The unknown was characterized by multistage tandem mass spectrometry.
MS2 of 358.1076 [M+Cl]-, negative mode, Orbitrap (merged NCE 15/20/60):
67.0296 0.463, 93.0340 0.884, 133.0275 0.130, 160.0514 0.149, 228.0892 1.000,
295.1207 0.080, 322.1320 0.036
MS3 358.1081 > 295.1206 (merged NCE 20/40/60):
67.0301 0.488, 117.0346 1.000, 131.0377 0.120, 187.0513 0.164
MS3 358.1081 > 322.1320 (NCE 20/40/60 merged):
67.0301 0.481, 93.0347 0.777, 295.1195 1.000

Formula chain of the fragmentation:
C17H17ClN5O2- -(CH2ClN)-> C16H15N4O2-
C17H17ClN5O2- -(ClH)-> C17H16N5O2-
{"formula": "C17H17N5O2", "smiles": "N#Cc1nc(COc2ccccc2)oc1NCCCn1ccnc1", "name": "5-{[3-(1H-imidazol-1-yl)propyl]amino}-2-(phenoxymethyl)-1,3-oxazole-4-carbonitrile"}
